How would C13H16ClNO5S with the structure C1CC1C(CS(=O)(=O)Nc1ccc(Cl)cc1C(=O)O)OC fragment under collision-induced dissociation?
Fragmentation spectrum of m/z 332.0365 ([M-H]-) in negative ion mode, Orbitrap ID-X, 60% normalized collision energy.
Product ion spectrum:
63.9618, 3 = O2S-; 78.9851, 2; 123.9953, 6 = C6H3ClN-; 125.0031, 100; 126.0110, 87 = C6H5ClN-; 188.9647, 2; 256.0202, 2 = C11H11ClNO2S-
